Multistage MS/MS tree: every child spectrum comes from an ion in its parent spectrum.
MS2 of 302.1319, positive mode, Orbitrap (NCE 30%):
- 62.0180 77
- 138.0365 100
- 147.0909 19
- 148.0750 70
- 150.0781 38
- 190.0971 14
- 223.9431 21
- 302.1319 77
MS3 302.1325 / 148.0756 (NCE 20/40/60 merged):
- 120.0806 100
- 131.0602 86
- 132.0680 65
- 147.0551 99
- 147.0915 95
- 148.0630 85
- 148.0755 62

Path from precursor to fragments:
C16H20N3OS+, minus C7H10N2S gives C9H10NO+
- So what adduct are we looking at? [M+H]+
- Composition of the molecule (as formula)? C16H19N3OS
- Write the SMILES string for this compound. CCc1ccc(C=NNC(=O)c2cccc(N(C)C)c2)s1
